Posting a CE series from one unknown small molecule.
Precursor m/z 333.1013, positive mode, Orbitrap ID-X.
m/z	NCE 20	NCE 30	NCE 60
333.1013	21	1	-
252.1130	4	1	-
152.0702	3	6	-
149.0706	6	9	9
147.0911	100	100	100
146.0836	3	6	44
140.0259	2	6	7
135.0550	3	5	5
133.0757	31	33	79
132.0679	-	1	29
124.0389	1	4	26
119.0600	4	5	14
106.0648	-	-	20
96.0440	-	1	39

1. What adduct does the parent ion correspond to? [M+H]+
2. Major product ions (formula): 147.0911 C9H11N2+, 146.0836 C9H10N2+, 133.0757 C8H9N2+, 132.0679 C8H8N2+, 119.0600 C7H7N2+, 106.0648 C7H8N+
3. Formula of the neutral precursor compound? C15H16N4O3S
4. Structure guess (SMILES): CN1c2ccccc2N(CCNC(=O)c2ccccn2)S1(=O)=O
